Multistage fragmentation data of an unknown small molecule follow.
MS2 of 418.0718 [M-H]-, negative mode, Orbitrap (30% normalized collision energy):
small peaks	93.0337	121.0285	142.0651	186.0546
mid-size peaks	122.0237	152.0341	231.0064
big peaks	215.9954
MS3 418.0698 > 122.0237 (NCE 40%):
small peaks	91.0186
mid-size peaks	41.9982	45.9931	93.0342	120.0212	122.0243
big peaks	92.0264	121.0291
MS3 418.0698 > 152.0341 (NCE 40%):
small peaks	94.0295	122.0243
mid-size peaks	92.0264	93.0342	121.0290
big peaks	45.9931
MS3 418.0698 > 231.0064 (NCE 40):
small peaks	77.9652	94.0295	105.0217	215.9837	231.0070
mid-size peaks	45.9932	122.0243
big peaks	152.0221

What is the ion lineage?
C18H16N3O7S- -(C11H10N2O4S)-> C7H6NO3-
1. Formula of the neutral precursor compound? C18H17N3O7S
2. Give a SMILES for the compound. c1ccc2[nH]cc(CC(NS(=O)(=O)c3ccc(OC)c([N+](=O)[O-])c3)C(=O)O)c2c1
